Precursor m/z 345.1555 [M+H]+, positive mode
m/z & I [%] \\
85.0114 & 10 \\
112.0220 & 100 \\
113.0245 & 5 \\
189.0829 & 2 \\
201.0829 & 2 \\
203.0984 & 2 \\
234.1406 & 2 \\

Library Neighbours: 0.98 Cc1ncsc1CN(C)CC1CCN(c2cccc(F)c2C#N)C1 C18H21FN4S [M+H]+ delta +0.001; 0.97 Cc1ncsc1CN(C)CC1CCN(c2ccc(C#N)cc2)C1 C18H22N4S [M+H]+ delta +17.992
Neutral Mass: 344.1471
Formula: C18H21FN4S
Precursor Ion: C18H22FN4S+
Fragments: 112.0220 C5H6NS+
Smiles: Cc1ncsc1CN(C)CC1CCN(c2ccc(F)cc2C#N)C1
Instrument: Bruker timsTOF Pro 2
Collision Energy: 40 eV
Ccs: 176.2
